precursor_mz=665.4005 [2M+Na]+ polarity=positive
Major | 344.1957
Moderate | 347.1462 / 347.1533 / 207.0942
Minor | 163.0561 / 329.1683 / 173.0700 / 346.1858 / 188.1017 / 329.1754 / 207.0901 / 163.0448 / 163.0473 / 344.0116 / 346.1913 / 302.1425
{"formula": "C17H27N3O3", "smiles": "Cc1nn(C)c(OC)c1C1CCCN1C(=O)CCC1CCCO1", "instrument": "Bruker timsTOF Pro 2", "collision_energy": "stepped 20/40/60 eV", "ccs": "262.4"}
